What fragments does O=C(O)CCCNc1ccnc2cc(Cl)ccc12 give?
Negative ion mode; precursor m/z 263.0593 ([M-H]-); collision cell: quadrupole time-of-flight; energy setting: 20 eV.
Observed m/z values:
177.023 : 100 (C9H6ClN2-) | 219.069 : 60 (C12H12ClN2-) | 245.050 : 13 (C13H10ClN2O-) | 263.060 : 56 (C13H12ClN2O2-)
